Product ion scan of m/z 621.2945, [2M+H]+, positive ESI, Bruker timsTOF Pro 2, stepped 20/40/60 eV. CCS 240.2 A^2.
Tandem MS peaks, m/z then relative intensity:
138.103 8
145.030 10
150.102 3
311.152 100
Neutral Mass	310.1430
Precursor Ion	C34H37N8O4+
Formula	C17H18N4O2
Rdbe	11
Smiles	Cn1c(CNC(=O)c2coc3ccccc23)nnc1C1CCC1
Name	N-[(5-cyclobutyl-4-methyl-4H-1,2,4-triazol-3-yl)methyl]-1-benzofuran-3-carboxamide
